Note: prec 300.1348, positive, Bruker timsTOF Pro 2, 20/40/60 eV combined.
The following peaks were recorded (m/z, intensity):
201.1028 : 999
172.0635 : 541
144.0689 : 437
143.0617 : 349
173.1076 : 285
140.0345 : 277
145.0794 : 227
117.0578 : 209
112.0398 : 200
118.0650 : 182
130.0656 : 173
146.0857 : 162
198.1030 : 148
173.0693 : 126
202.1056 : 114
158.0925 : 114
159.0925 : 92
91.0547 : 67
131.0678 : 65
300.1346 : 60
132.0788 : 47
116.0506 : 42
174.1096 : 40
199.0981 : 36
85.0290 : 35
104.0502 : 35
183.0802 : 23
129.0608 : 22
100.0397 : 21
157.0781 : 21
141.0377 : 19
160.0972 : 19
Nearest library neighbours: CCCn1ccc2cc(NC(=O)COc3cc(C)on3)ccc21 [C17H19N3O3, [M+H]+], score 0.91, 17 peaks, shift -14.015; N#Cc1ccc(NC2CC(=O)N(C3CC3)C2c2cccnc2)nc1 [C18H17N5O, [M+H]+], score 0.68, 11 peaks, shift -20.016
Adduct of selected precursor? [M+H]+
Formula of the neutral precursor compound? C16H17N3O3
Compound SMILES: CCn1ccc2cc(NC(=O)COc3cc(C)on3)ccc21
